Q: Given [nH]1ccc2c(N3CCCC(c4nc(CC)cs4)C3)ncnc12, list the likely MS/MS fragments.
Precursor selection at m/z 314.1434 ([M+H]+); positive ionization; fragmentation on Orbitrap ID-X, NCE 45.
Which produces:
m/z	相対強度
180.0841	1.00
201.1134	0.27
165.0607	0.13
135.0664	0.08
147.0665	0.04
314.1433	0.03
154.0683	0.02
